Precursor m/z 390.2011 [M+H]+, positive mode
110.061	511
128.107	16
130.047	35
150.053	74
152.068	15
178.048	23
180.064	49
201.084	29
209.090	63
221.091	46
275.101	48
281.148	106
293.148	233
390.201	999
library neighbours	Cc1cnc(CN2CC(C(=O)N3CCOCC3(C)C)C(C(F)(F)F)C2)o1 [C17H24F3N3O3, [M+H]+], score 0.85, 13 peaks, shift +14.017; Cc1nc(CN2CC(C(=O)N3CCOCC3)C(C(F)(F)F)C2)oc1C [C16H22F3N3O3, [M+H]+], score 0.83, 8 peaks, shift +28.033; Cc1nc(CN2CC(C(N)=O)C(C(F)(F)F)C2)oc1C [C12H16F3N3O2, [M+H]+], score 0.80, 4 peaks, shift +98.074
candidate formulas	C21H28FN3OS (+0.3 ppm), C18H26F3N3O3 (+3.1 ppm), C22H29FNO2P (+4.7 ppm), C16H26ClF2N7 (+8.2 ppm), C17H32N3O3PS (+9.3 ppm); 75 CHNOPSFCl formulas within 10 ppm
formula	C18H26F3N3O3
precursor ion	C18H27F3N3O3+
fragments	293.148 C13H20F3N2O2+; 281.148 C12H20F3N2O2+; 275.101 C12H14F3N2O2+; 221.091 C9H12F3N2O+; 209.090 C8H12F3N2O+; 180.064 C7H9F3NO+; 150.053 C6H7F3N+; 130.047 C6H6F2N+
rdbe	6
smiles	Cc1nc(CN2CC(C(=O)N3CCOCC3(C)C)C(C(F)(F)F)C2)oc1C
instrument	Bruker timsTOF Pro 2
collision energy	20/40/60 eV combined
ccs	184.8
